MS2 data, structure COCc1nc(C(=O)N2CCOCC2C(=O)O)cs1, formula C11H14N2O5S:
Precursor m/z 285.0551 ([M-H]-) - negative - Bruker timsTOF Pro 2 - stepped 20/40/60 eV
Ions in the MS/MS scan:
128.0176:100 172.0071:95 241.0656:7 285.0559:10
Collision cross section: 174.7
